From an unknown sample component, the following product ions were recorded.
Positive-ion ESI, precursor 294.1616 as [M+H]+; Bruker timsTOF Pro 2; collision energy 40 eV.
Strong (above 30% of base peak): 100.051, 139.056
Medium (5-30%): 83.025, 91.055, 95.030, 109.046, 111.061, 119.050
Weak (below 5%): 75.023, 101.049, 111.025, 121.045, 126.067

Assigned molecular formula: C15H20FN3O2. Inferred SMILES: Cc1nn(C(C)(C)C)c(=O)n1CCOc1ccccc1F. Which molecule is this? 1-tert-butyl-4-[2-(2-fluorophenoxy)ethyl]-3-methyl-4,5-dihydro-1H-1,2,4-triazol-5-one.
